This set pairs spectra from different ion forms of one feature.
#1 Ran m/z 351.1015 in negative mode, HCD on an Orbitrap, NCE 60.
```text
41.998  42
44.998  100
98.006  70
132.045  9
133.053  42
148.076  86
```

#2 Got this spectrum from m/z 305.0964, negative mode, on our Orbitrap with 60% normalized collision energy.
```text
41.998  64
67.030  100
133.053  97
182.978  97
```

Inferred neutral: 306.1033 from 351.1015 as [M+HCOO]-, 306.1037 from 305.0964 as [M-H]-
FORMULA	C15H18N2O3S
FRAGMENTS	from the [M-H]- precursor, 67.030 C3H3N2-; 41.998 CNO-
SMILES	c1(NC(=O)NCC(OC)c2cccc(OC)c2)cccs1
